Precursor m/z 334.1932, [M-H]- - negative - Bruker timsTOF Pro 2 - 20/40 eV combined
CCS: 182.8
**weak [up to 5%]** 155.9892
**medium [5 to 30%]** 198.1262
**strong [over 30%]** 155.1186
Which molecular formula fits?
C18H26FN3O2
Identify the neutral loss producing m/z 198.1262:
C9H9F
Calc. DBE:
7
Candidate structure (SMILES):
CC(Cc1ccccc1F)NC(=O)NCCNC(=O)C1CCCC1
